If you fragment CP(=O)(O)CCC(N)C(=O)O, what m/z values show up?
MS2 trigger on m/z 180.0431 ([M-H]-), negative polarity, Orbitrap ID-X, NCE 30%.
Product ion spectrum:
# s (above 30% of base peak)
85.0290 [C4H5O2-] 94.9899 119.0263 [C4H8O2P-] 134.0373 [C4H9NO2P-] 136.0528 [C4H11NO2P-] 180.0425 [C5H11NO4P-]
# m (5-30%)
62.9637 [O2P-] 76.9793 [CH2O2P-]
